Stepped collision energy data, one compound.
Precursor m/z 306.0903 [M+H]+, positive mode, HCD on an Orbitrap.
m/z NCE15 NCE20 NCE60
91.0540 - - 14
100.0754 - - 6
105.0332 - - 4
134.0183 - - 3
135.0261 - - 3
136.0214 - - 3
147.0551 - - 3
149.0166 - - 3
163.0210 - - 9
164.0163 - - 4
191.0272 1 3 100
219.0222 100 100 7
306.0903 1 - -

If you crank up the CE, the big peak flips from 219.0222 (C10H7N2O2S+) to 191.0272 (C9H7N2OS+).
Annotated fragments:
219.0222 C10H7N2O2S+, 191.0272 C9H7N2OS+
Formula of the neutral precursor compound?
C14H15N3O3S
Any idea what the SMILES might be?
C(Sc1ccc(-c2ccco2)nn1)C(=O)N1CCOCC1
